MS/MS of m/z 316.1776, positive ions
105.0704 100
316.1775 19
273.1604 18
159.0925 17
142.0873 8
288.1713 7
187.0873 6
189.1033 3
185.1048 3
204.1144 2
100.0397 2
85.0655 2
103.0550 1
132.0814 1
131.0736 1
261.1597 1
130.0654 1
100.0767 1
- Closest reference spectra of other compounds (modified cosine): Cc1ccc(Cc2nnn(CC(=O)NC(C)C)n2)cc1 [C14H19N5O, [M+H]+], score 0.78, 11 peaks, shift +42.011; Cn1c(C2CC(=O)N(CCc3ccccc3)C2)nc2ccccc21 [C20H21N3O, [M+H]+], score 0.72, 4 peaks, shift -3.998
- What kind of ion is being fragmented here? [M+H]+
- Chemical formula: C16H21N5O2
- Compound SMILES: n1nn(CC(=O)NCC2CCCO2)nc1Cc1ccccc1C
- MS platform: Bruker timsTOF Pro 2
- CE: 20 eV
- CCS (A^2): 180.0
